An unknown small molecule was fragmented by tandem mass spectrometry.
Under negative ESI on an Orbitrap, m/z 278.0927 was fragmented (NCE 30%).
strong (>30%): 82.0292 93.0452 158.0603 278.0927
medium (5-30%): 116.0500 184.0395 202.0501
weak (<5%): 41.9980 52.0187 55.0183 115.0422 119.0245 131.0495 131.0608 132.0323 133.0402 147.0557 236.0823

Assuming [M-H]-, subtracting the adduct gives 278.0927 + 1.0073 = 279.1000 Da for the neutral.
Formula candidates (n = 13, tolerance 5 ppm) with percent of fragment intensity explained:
C9H10FN9O +2.7 ppm, 93%
C16H13N3O2 -2.9 ppm, 96%
C7H15FN7O2P -3.3 ppm, 96%
C8H15ClFN7O -3.9 ppm, 87%
Rather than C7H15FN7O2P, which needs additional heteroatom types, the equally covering C16H13N3O2 is selected (-2.9 ppm, RDBE 12).
Observed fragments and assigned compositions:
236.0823 C14H10N3O-, loss of C2H2O
184.0395 C11H6NO2-, loss of C5H6N2
158.0603 C10H8NO-, loss of C6H4N2O
119.0245 C6H3N2O-, loss of C10H9NO
116.0500 C8H6N-, loss of C8H6N2O2
93.0452 C5H5N2-, loss of C11H7NO2
82.0292 C4H4NO-, loss of C12H8N2O
Observed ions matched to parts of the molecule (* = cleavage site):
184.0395 *C(=O)c1c(-c2ccccc2)noc1C
158.0603 *c1c(-c2ccccc2)noc1C
119.0245 *C(=O)Nc1ccncc1
93.0452 *Nc1ccncc1
Confirmed: Cc1onc(-c2ccccc2)c1C(=O)Nc1ccncc1 (C16H13N3O2).
